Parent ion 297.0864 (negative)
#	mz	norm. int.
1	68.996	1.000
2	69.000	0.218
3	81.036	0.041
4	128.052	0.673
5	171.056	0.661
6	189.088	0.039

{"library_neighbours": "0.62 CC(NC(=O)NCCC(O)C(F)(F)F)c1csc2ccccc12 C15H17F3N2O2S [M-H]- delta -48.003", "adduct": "[M-H]-", "formula": "C14H13F3N2O2", "precursor_ion": "C14H12F3N2O2-", "fragments": "171.056 C10H7N2O-, 68.996 CF3-", "smiles": "O=C(NCCC(O)C(F)(F)F)c1ccnc2ccccc12", "instrument": "Bruker timsTOF Pro 2", "collision_energy": "40 eV", "ccs": "162.3"}
